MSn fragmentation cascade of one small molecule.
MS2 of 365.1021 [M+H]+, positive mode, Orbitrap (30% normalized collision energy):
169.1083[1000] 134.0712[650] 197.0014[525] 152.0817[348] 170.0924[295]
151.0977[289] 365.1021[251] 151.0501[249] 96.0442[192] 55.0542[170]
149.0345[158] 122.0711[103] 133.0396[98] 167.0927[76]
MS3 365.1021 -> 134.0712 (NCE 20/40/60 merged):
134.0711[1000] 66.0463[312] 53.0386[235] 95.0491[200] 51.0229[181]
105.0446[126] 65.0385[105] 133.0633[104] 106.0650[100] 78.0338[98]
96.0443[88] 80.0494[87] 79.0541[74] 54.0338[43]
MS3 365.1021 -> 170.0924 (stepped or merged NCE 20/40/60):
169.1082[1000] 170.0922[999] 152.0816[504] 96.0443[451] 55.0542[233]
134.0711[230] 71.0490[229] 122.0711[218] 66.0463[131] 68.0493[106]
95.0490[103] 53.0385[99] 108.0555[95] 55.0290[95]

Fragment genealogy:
C14H17N6O4S+ -(C7H9N3O4S)-> C7H8N3+
Formula:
C14H16N6O4S
Molecular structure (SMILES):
O=c1[nH]c2ccc(S(=O)(=O)NCc3nc(C4CCCO4)n[nH]3)cc2[nH]1
